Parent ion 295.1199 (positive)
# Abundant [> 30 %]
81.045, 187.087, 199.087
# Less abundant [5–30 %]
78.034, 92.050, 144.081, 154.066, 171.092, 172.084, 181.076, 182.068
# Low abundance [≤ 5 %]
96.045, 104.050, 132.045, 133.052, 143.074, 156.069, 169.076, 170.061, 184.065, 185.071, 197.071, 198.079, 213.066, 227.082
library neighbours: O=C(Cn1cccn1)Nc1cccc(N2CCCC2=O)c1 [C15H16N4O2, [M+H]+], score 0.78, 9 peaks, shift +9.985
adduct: [M+H]+
neutral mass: 294.1117
formula: C16H14N4O2
fragments: 199.087 C12H11N2O+, 187.087 C11H11N2O+, 181.076 C12H9N2+, 171.092 C11H11N2+, 154.066 C11H8N+, 144.081 C10H10N+, 81.045 C4H5N2+, 78.034 C5H4N+
groups: amide; benzene ring; pyridine; pyrazole
smiles: O=C(Cn1cccn1)Nc1cccc(Oc2ccccn2)c1
name: 2-(1H-pyrazol-1-yl)-N-[3-(pyridin-2-yloxy)phenyl]acetamide
instrument: Bruker timsTOF Pro 2
collision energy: 40 eV
